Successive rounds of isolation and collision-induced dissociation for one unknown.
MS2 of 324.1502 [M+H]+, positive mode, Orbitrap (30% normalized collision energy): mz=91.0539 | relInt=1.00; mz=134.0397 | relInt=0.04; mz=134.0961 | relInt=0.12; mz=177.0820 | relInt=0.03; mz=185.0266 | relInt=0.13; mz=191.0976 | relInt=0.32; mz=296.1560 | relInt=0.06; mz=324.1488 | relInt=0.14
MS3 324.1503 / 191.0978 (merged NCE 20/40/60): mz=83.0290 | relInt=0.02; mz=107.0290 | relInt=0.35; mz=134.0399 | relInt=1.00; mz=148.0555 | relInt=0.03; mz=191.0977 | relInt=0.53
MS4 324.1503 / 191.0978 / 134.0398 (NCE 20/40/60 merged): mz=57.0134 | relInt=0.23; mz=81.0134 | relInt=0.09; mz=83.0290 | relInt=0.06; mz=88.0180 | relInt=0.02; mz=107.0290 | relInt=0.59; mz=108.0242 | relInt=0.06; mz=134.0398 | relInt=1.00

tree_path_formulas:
C19H19FN3O+, minus C8H7NO gives C11H12FN2+, minus C3H7N gives C8H5FN+
Q: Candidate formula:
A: C19H18FN3O
Q: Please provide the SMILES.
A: c1ccccc1CN1CCN(Cc2ccc(C#N)cc2F)CC1=O
